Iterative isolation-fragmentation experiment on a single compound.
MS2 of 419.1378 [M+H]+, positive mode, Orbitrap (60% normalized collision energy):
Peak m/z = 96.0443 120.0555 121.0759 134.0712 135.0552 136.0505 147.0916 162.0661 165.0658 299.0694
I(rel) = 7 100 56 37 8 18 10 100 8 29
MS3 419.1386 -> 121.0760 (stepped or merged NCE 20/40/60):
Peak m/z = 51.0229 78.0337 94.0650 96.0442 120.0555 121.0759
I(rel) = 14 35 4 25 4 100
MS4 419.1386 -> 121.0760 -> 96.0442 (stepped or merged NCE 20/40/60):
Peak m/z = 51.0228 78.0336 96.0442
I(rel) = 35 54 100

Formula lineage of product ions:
C22H20ClN6O+ -(C15H11ClN4O)-> C7H9N2+
1. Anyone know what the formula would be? C22H19ClN6O
2. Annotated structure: Clc1ccc(-c2nnc(-c3cccnc3N3CCN(c4ccccn4)CC3)o2)cc1
3. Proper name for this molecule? 1-{3-[5-(4-CHLOROPHENYL)-1,3,4-OXADIAZOL-2-YL]PYRIDIN-2-YL}-4-(PYRIDIN-2-YL)PIPERAZINE
